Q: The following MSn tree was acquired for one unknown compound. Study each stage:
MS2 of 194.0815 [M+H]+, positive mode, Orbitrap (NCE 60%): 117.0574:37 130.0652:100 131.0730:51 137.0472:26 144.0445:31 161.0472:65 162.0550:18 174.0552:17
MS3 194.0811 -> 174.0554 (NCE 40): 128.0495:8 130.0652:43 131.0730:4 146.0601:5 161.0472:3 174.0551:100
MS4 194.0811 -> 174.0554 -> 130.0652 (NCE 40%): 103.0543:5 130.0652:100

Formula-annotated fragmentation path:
C10H12NO3+ -(H4O)-> C10H8NO2+ -(CO2)-> C9H8N+
FORMULA: C10H11NO3
SMILES: O=C(O)c1ccnc(C2CCCO2)c1
